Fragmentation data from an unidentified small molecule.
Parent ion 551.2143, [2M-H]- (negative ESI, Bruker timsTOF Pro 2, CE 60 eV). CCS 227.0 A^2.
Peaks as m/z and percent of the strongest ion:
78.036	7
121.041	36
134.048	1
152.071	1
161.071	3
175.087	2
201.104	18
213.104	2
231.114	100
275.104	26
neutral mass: 276.1110
precursor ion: C28H31N4O8-
fragments: 275.104 C14H15N2O4-, 231.114 C13H15N2O2-, 201.104 C12H13N2O-, 161.071 C9H9N2O-, 121.041 C6H5N2O-, 78.036 C5H4N-
formula: C14H16N2O4
rdbe: 8
groups: carboxylic acid; amide; pyridine; pyrrolidine
smiles: C1OCCC2(C(=O)O)CN(C(=O)c3cccnc3)CC12
